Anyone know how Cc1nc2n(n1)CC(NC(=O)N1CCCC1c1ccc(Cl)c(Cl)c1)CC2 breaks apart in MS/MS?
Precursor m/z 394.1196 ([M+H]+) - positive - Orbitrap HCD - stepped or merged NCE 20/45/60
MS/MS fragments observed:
{"mz": [97.0631, 129.0695, 136.0866, 163.0306, 164.0384, 179.0925, 199.0073, 394.1196],
 "RelativeIntensity": [5, 3, 17, 3, 8, 100, 8, 15],
 "ann": ["C4H7N3+", "C10H9+", "C7H10N3+", "C10H8Cl+", "C10H9Cl+", "C8H11N4O+", "C10H9Cl2+", "C18H22Cl2N5O+"]}
